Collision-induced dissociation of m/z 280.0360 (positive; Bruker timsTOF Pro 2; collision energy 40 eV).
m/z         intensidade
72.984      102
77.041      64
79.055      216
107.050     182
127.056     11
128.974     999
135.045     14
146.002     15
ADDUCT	[M+H]+
FORMULA	C13H10ClNO4
DIAGNOSTIC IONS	77.041 = phenyl
RDBE	9
NAME	(2S)-2-[(5-chlorofuran-2-yl)formamido]-2-phenylacetic acid
SMILES	O=C(NC(C(=O)O)c1ccccc1)c1ccc(Cl)o1
